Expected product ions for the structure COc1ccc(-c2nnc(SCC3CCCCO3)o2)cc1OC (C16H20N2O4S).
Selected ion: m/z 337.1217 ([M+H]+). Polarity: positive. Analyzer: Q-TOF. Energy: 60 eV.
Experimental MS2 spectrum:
Major (above 30% of base peak): 77.0388,79.0545,81.0699,92.0492,120.0447,148.0397,163.0641,165.0554. Moderate (5-30%): 65.0393,93.0333,94.0425,102.0330,103.0410,109.0635,119.0368,121.0280,122.0368,137.0597,165.0230,180.0116.
Ion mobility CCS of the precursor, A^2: 181.7
